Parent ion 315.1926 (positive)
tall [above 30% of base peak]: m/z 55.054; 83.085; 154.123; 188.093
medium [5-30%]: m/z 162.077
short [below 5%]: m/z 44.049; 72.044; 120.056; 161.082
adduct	[M+H]+
neutral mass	314.1855
candidate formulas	C16H22N6O (-0.6 ppm), C18H25F3O (-1.4 ppm), C8H24ClFN10 (-1.5 ppm), C15H26N2O5 (+3.7 ppm); 11 CHNOPSFCl formulas within 5 ppm
formula	C16H22N6O
fragments	188.093 C9H10N5+, 162.077 C7H8N5+, 161.082 C8H9N4+, 154.123 C9H16NO+, 120.056 C6H6N3+, 83.085 C6H11+, 55.054 C4H7+, 44.049 C2H6N+
rdbe	9
smiles	O=C(NCCNc1ccc(-n2cccn2)nn1)C1CCCCC1
instrument	Orbitrap ID-X
collision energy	NCE 60%
